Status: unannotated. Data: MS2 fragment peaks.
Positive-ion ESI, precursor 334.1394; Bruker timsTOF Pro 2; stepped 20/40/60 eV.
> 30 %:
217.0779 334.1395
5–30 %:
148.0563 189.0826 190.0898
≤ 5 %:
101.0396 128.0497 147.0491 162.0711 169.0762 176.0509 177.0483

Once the [M+H]+ adduct is accounted for, M = 334.1394 - 1.0073 = 333.1321 Da.
formula_candidates=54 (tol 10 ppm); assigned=C17H20FN3OS; error=+3.0 ppm; rdbe=9
Top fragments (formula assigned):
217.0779 C12H10FN2O+, loss of C5H11NS
190.0898 C11H11FN2+, loss of C6H10NOS
189.0826 C11H10FN2+, loss of C6H11NOS
176.0509 C10H7FNO+, loss of C7H14N2S
148.0563 C9H7FN+, loss of C8H14N2OS
For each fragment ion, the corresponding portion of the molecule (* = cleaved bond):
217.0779 *C(=O)c1ccc(-n2nc(C)cc2C)c(F)c1
190.0898 *c1ccc(-n2nc(C)cc2C)c(F)c1
189.0826 *c1ccc(-n2nc(C)cc2C)c(F)c1
Structure: Cc1cc(C)n(-c2ccc(C(=O)N3CCCSCC3)cc2F)n1 (C17H20FN3OS).
